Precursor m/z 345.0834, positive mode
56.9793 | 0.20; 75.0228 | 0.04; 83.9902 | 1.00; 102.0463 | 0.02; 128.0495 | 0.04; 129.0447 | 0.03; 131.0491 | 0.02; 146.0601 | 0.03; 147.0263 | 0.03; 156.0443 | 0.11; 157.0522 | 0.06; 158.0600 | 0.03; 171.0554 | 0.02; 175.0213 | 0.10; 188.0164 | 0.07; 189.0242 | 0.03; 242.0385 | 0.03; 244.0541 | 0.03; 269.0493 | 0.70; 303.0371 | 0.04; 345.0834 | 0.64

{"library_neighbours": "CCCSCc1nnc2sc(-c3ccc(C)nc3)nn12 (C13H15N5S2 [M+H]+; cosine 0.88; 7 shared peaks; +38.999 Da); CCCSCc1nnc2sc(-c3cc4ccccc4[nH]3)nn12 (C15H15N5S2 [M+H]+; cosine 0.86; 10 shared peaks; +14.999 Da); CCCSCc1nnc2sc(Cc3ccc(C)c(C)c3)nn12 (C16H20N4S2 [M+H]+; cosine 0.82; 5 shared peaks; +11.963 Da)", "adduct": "[M+H]+", "formula": "C16H16N4OS2", "neutral_losses": "C3H6 (propene) to 303.0371", "smiles": "Cc1c(-c2nn3c(CSC(C)C)nnc3s2)oc2ccccc12", "instrument": "Orbitrap ID-X, MSn scans merged into one pseudo-MS2", "collision_energy": "merged NCE 20/30/40/60"}
